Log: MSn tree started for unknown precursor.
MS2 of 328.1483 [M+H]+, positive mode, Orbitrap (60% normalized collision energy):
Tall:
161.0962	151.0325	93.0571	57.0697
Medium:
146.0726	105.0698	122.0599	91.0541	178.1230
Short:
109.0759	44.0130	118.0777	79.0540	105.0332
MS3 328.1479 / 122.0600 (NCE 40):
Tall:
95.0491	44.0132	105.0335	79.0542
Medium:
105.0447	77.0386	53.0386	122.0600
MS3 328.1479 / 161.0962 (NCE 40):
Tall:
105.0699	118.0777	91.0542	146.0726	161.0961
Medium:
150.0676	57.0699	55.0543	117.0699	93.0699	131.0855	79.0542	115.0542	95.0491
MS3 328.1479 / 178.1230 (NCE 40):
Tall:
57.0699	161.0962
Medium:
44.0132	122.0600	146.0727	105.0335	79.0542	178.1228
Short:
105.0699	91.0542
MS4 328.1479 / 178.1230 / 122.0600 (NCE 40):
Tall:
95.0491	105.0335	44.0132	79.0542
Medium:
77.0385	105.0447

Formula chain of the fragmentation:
C18H22N3OS+, minus C11H14N2S gives C7H8NO+
C18H22N3OS+, minus C7H9N3S gives C11H13O+
C18H22N3OS+, minus C7H6N2S gives C11H16NO+, minus C4H8 gives C7H8NO+
1. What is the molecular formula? C18H21N3OS
2. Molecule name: Tenovin-3
3. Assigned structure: CC(C)(C)c1ccc(C(=O)NC(=S)Nc2ccc(N)cc2)cc1
